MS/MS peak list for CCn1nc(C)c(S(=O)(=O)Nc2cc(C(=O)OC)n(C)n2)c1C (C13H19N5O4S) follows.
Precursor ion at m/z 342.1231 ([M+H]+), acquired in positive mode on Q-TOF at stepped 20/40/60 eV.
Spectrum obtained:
strong (>30%): 342.124 [C13H20N5O4S+] 154.062 [C6H8N3O2+]
medium (5-30%): 125.107 [C7H13N2+] 124.100 [C7H12N2+] 276.146 109.076 [C6H9N2+] 112.040 187.054 [C7H11N2O2S+] 123.092 [C7H11N2+] 95.061 [C5H7N2+] 140.046 [C5H6N3O2+] 278.161 96.068 [C5H8N2+] 80.014
weak (<5%): 97.076 [C5H9N2+] 168.077
